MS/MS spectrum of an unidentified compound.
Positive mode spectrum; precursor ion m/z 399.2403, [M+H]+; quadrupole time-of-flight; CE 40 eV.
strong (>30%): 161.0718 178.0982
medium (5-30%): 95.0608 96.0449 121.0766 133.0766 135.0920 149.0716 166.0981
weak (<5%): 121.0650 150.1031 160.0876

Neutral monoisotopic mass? 398.2318
Composition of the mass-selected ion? C22H31N4O3+
What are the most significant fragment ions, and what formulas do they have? 178.0982 C9H12N3O+; 166.0981 C8H12N3O+; 161.0718 C9H9N2O+; 135.0920 C8H11N2+; 133.0766 C8H9N2+; 121.0766 C7H9N2+; 96.0449 C5H6NO+; 95.0608 C5H7N2+
Peak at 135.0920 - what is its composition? C8H11N2+
Q: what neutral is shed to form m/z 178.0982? C13H19NO2
Deduce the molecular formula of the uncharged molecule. C22H30N4O3
Count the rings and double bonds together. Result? 10
Which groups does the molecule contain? amide; lactam; benzene ring; pyrazole
Proposed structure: Cc1ccccc1OCC(=O)NCC1CC(=O)N(C(C)(C)C)C1c1cnn(C)c1
